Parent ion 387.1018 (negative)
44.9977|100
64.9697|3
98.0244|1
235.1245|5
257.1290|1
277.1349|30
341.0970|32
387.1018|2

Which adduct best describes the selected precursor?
[M+HCOO]-
Formulas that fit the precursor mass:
C18H15F5O (-2.1 ppm), C15H16F2N2O5 (+2.5 ppm), C15H19FN2O4S (-4.0 ppm); 44 CHNOPSFCl formulas within 5 ppm
Provide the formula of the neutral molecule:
C15H19FN2O4S
functional_groups:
amide; sulfone; benzene ring; aryl fluoride
Propose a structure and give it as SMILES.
C(=O)(CNC(C)=O)N1CCC(c2ccccc2F)S(=O)(=O)CC1
MS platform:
Orbitrap ID-X
Collision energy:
NCE 15
